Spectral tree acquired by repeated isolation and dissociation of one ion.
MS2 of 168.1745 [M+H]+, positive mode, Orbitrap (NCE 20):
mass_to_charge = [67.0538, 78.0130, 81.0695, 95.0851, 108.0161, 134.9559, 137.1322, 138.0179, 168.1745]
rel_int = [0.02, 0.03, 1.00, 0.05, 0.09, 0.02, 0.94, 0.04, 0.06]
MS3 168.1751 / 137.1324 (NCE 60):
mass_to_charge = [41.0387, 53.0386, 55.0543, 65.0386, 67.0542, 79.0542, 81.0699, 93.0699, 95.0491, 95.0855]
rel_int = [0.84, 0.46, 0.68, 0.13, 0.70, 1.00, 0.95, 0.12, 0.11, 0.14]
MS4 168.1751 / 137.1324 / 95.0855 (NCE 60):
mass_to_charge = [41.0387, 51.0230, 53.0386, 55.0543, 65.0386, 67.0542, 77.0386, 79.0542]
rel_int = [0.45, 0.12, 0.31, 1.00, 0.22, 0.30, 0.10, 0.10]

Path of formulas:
C11H22N+, minus CH5N gives C10H17+, minus C3H6 gives C7H11+
FORMULA	C11H21N
CLASS	Monoterpenoids
NAME	N,2,3,3-tetramethylbicyclo[2.2.1]heptan-2-amine
SMILES	CNC1(C)C2CCC(C2)C1(C)C
REPORTED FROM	Wettsteinia inversa
